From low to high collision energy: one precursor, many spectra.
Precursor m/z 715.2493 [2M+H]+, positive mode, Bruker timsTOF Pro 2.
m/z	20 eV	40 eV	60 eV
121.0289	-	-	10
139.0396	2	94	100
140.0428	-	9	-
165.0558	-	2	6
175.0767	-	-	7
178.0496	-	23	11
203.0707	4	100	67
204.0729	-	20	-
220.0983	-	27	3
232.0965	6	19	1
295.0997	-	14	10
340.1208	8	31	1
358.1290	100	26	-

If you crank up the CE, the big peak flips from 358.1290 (C19H20NO6+) to 139.0396 (C7H7O3+).
Chemical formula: C19H19NO6
Resolved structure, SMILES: Cc1oc(CNC(=O)C2CC2c2ccc3c(c2)OCCO3)cc1C(=O)O
Which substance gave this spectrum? 5-({[2-(2,3-dihydro-1,4-benzodioxin-6-yl)cyclopropyl]formamido}methyl)-2-methylfuran-3-carboxylic acid
